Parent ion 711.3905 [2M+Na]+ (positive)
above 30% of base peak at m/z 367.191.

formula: C19H25FN4O
fragments: 367.191 C19H25FN4NaO+
instrument: Bruker timsTOF Pro 2
collision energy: 60 eV
ccs: 270.4
